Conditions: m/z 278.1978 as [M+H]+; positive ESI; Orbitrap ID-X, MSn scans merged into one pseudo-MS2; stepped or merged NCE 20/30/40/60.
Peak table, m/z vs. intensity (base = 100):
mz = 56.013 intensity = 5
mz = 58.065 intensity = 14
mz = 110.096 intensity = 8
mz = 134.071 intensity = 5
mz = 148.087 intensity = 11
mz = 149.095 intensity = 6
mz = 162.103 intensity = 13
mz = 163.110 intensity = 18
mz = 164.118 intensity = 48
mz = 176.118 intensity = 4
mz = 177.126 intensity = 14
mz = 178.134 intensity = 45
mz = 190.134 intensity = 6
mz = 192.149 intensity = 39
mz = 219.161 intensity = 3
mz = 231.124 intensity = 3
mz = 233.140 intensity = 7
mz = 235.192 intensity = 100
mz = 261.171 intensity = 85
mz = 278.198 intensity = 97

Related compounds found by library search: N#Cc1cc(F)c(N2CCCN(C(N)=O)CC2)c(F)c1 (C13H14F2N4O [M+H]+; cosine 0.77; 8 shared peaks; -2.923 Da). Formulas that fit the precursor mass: C14H23N5O (+0.9 ppm), C14H31NS2 (+2.6 ppm), C11H24FN5O2 (-3.2 ppm). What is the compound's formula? C14H23N5O. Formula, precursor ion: C14H24N5O+. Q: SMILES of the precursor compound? CC(C)(C)c1ccnc(N2CCCN(C(N)=O)CC2)n1.
